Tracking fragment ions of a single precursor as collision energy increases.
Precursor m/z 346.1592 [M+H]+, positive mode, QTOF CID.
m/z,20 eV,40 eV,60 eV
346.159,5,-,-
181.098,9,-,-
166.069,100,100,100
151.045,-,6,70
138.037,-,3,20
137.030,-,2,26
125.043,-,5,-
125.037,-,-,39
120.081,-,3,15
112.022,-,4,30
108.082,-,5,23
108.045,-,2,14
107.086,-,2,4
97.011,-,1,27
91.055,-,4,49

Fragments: 166.069 C9H12NS+, 151.045 C8H9NS+, 138.037 C7H8NS+, 137.030 C7H7NS+, 112.022 C5H6NS+, 108.045 C6H6NO+
Formula: C18H23N3O2S
Smiles: CCN(Cc1nc2c(s1)CC(C)CC2)C(=O)c1cccc(OC)n1
